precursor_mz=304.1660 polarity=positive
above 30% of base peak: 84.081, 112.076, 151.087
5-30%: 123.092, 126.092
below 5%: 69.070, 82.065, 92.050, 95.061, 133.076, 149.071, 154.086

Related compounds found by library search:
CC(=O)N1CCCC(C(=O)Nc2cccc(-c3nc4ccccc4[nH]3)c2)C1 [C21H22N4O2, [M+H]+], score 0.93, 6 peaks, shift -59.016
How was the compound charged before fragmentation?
[M+H]+
Elemental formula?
C16H21N3O3
Major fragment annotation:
151.087 C8H11N2O+, 112.076 C6H10NO+, 84.081 C5H10N+
Product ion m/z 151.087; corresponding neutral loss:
C8H11NO2
Any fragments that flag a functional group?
84.081 = tetrahydropyridinium (piperidine type)
Propose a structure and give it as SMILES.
CC(=O)N1CCCC(C(=O)N2CCOc3nc(C)ccc32)C1
Instrument:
Bruker timsTOF Pro 2
CE:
40 eV
Collision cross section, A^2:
166.3
